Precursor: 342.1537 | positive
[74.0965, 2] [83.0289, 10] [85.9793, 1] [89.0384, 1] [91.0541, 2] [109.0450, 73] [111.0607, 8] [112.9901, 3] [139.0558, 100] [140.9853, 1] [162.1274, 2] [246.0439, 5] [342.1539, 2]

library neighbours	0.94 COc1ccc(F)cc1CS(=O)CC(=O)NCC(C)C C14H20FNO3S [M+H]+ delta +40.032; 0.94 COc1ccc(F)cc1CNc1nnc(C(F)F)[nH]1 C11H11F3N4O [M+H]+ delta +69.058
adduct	[M+H]+
candidate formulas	C17H24FNO3S (+1.0 ppm), C14H25F2NO4S (-2.4 ppm), C13H24FNO8 (-6.4 ppm), C11H23N3O9 (+8.8 ppm), C12H22F3N5OS (-9.7 ppm); 44 CHNOPSFCl formulas within 10 ppm
formula	C17H24FNO3S
fragments	139.0558 C8H8FO+; 111.0607 C7H8F+; 109.0450 C7H6F+; 83.0289 C5H4F+
smiles	Fc1ccc(OC)c(CS(=O)CC(=O)NC2CCC(C)CC2)c1
name	2-[(5-fluoro-2-methoxyphenyl)methanesulfinyl]-N-(4-methylcyclohexyl)acetamide
instrument	Bruker timsTOF Pro 2
collision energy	stepped 20/40/60 eV
ccs	178.7
